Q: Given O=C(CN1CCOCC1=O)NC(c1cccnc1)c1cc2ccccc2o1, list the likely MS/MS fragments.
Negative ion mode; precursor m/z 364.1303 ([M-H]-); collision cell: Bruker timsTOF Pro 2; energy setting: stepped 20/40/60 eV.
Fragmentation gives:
(100.041) 30; (117.034) 16; (119.050) 5; (159.043) 3; (159.046) 2; (223.087) 31; (250.075) 16; (263.082) 30; (364.130) 100
Ion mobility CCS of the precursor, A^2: 191.7
